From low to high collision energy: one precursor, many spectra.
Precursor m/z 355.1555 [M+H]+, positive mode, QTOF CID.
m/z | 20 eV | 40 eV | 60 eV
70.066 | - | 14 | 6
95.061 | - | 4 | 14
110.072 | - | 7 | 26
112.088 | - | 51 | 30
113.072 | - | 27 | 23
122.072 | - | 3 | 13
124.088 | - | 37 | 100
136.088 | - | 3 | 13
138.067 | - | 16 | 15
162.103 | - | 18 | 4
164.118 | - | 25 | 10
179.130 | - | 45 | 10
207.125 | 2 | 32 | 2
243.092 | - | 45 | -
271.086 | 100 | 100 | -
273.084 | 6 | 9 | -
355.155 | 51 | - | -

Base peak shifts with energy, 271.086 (C10H15N4O3S+) first, then 124.088 (C6H10N3+) at the top of the ramp.
- Annotated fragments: 271.086 C10H15N4O3S+, 243.092 C9H15N4O2S+, 207.125 C10H15N4O+, 179.130 C9H15N4+, 164.118 C9H14N3+, 162.103 C9H12N3+, 138.067 C6H8N3O+, 136.088 C7H10N3+
- Best-fit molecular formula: C14H22N6O3S
- What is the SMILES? n1c(C)cc(N2CCCC(NS(=O)(=O)N(C)CCC#N)C2=O)n1C
